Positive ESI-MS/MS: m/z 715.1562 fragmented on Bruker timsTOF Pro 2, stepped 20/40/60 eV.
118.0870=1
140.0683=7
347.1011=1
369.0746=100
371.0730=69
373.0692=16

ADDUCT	[2M+Na]+
FORMULA	C15H20Cl2N2O3
PRECURSOR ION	C30H40Cl4N4NaO6+
FRAGMENTS	140.0683 C5H11NNaO2+
SMILES	CC(CNC(=O)N1CC(O)CC1CO)c1c(Cl)cccc1Cl
